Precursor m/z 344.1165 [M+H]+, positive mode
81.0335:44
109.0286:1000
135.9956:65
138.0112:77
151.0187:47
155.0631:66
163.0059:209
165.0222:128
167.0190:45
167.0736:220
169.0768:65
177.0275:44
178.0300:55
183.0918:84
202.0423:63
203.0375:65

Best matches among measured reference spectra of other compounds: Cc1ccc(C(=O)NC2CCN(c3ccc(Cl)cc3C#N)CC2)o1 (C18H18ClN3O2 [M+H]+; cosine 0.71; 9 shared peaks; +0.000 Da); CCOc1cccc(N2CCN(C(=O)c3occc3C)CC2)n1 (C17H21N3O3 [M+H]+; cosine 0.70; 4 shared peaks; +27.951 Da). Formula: C18H18ClN3O2. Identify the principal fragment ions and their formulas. 167.0736 C12H9N+; 163.0059 C8H4ClN2+; 109.0286 C6H5O2+. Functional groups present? amide; aniline nitrogen; nitrile; benzene ring; piperidine; furan; aryl chloride. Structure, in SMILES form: Cc1ccoc1C(=O)NC1CCN(c2ccc(Cl)cc2C#N)CC1. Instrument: Bruker timsTOF Pro 2. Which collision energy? 60 eV. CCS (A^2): 179.5.
